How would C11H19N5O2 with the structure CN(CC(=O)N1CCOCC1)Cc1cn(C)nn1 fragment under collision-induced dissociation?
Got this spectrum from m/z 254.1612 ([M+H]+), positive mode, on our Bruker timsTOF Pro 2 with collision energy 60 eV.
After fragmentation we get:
70.0668	38
80.0485	7
81.0450	20
82.0660	40
83.0610	30
84.0816	17
88.0767	38
95.0607	40
96.0683	19
97.0768	23
98.0616	11
100.0765	100
109.0776	24
110.0829	15
111.0930	53
133.0778	5
CCS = 157.6
